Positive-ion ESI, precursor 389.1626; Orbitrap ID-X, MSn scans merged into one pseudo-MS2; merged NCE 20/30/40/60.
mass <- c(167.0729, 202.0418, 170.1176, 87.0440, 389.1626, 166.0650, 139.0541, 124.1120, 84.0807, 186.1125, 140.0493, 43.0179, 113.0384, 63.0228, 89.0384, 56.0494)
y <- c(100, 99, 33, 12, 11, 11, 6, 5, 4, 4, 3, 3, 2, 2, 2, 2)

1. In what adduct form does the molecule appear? [M+H]+
2. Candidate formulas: C21H25ClN2O3 (-0.1 ppm), C19H29FO3S2 (+2.9 ppm), C17H18F2N8O (-4.7 ppm); 53 CHNOPSFCl formulas within 5 ppm
3. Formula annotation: C21H25ClN2O3
4. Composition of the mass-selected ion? C21H26ClN2O3+
5. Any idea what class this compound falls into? Benzenoids > Benzene and substituted derivatives > Benzylethers
6. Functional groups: carboxylic acid; tertiary amine; benzene ring; pyridine; piperidine; aryl chloride
7. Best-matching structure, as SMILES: O=C(O)CCCN1CCC(OC(c2ccc(Cl)cc2)c2ccccn2)CC1
8. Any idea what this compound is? Bepotastine
